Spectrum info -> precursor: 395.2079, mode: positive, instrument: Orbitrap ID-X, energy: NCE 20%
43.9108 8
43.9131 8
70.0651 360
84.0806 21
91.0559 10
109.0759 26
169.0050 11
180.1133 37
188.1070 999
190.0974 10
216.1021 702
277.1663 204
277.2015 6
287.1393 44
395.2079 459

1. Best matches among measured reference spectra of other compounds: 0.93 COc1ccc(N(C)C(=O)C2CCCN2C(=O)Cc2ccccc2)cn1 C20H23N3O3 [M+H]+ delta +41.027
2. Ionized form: [M+H]+
3. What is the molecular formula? C22H26N4O3
4. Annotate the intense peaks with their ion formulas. 216.1021 C13H14NO2+, 188.1070 C12H14NO+, 70.0651 C4H8N+
5. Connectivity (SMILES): N(CCC(=O)NCc1cccnc1)C(=O)C1CCCN1C(=O)Cc1ccccc1
